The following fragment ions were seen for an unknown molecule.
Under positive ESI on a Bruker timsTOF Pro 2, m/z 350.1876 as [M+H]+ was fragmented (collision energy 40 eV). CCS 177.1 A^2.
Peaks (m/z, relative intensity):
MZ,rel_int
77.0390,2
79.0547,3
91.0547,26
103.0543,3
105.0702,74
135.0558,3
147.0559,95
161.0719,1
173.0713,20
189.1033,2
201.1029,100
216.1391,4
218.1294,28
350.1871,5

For [M+H]+ the neutral molecule weighs 350.1876 - 1.0073 = 349.1803.
Considering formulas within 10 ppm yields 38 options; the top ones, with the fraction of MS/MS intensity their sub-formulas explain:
C18H24FN3O3 +0.4 ppm, 100%
C21H23N3O2 +3.7 ppm, 100%
C18H27N3O2S -5.9 ppm, 100%
Equal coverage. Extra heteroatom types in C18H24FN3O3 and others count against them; C21H23N3O2 stands (+3.7 ppm, RDBE 12).
Interpretation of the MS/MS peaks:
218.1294 C12H16N3O+, loss of C9H8O
201.1029 C12H13N2O+, loss of C9H11NO
147.0559 C8H7N2O+, loss of C13H17NO
105.0702 C8H9+, loss of C13H15N3O2
91.0547 C7H7+, loss of C14H17N3O2; benzyl/tropylium
Substructure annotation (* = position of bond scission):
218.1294 *NC1CCN(c2nc3ccccc3o2)CC1
201.1029 *C1CCN(c2nc3ccccc3o2)CC1
105.0702 *CCc1ccccc1
91.0547 *Cc1ccccc1
Best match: O=C(CCc1ccccc1)NC1CCN(c2nc3ccccc3o2)CC1 [C21H23N3O2]
